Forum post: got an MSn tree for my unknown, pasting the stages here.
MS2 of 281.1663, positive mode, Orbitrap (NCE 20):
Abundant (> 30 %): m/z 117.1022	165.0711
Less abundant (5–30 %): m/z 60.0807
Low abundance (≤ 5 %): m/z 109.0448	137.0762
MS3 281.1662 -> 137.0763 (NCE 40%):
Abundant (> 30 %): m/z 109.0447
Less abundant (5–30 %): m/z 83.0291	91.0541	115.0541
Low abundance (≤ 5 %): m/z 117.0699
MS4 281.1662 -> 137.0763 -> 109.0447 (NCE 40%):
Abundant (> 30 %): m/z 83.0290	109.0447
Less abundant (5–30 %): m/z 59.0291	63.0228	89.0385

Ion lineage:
C15H22FN2O2+ -(C6H12N2O2)-> C9H10F+ -(C2H4)-> C7H6F+
{"adduct": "[M+H]+", "formula": "C15H21FN2O2", "smiles": "CC(C)NC(=O)CNC1CCCOc2ccc(F)cc21"}
